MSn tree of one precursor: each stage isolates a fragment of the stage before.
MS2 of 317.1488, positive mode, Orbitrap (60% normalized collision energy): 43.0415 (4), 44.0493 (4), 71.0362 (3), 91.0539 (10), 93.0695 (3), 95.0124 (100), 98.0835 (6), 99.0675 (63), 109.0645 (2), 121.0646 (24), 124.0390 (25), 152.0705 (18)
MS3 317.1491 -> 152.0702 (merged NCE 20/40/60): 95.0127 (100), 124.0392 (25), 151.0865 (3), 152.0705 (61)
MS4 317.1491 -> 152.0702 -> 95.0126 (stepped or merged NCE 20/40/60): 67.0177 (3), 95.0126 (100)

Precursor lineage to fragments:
C17H21N2O4+ -(C9H11NO2)-> C8H10NO2+ -(C3H7N)-> C5H3O2+
Adduct	[M+H]+
Formula	C17H20N2O4
Smiles	Cc1ccccc1OCC(=O)NCCCNC(=O)c1ccco1
